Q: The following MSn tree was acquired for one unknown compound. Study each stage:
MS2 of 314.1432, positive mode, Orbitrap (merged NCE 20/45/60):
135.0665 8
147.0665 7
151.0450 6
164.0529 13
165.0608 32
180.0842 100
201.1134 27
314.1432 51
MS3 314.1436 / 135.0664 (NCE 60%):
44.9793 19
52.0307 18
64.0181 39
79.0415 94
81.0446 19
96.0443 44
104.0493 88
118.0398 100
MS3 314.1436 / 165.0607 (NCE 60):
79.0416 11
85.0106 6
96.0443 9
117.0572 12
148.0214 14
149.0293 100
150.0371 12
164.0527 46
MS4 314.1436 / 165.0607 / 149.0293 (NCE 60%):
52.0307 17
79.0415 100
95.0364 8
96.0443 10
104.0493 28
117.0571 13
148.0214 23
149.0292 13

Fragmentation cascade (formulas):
C16H20N5S+, minus C10H13NS gives C6H7N4+
C16H20N5S+, minus C7H9N4 gives C9H11NS+, minus CH4 gives C8H7NS+
1. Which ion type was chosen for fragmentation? [M+H]+
2. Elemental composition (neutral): C16H19N5S
3. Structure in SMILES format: C1CCN(c2ncnc3[nH]ccc23)CC1c1nc(CC)cs1
